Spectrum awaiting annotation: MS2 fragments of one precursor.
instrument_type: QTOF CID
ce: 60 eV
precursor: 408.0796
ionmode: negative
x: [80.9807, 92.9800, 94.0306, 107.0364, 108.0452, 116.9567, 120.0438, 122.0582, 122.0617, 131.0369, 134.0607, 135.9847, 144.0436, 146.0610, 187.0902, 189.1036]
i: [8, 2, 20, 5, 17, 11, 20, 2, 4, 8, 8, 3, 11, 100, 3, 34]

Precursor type [M+HCOO]-; M(neutral) = 408.0796 - 44.9982 = 363.0814 Da.
Of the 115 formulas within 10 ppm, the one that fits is C17H18ClN3O2S (+1.6 ppm, RDBE 10).
Fragment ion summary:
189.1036 C11H13N2O-, loss of C7H6ClNO3S
146.0610 C9H8NO-, loss of C9H11ClN2O3S
134.0607 C8H8NO-, loss of C10H11ClN2O3S
122.0617 C7H8NO-, loss of C11H11ClN2O3S
120.0438 C7H6NO-, loss of C11H13ClN2O3S
116.9567 C4H2ClS-, loss of C14H17N3O4
108.0452 C6H6NO-, loss of C12H13ClN2O3S
94.0306 C5H4NO-, loss of C13H15ClN2O3S
80.9807 C4HS-, loss of C14H18ClN3O4
Final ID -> O=C(NCc1ccc(Cl)s1)N1CC2CC(C1)c1cccc(=O)n1C2 | C17H18ClN3O2S
